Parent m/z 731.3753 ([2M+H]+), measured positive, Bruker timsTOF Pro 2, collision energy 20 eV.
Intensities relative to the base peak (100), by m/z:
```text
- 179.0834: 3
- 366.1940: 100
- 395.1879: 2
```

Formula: C20H23N5O2
Groups: amide, benzene ring, imidazole, pyrazole
Smiles: Cc1cc(C)cc(-c2cc(NC(=O)C3CCOC3c3nccn3C)[nH]n2)c1
